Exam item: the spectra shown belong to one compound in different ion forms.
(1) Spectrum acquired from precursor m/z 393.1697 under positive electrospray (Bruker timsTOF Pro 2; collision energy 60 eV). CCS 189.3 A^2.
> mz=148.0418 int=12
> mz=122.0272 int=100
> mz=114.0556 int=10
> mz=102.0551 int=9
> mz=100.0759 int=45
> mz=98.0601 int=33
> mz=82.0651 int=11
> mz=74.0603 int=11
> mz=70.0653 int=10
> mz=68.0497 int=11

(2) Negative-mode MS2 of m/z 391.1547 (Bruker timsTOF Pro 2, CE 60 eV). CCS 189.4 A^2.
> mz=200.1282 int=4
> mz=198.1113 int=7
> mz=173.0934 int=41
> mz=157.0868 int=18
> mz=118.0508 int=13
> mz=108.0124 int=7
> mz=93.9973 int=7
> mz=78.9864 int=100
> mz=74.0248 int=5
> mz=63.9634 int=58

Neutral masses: 392.1624 from 393.1697 as [M+H]+, 392.1620 from 391.1547 as [M-H]-.
Formula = C16H28N2O7S
Fragments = from the [M-H]- precursor, 173.0934 C7H13N2O3-, 157.0868 C8H13O3-, 118.0508 C4H8NO3-, 78.9864 CH3O2S-, 63.9634 O2S-
Smiles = CS(=O)(=O)N(CC(=O)O)CC1CN(C(=O)COC2CCCCC2)CCO1
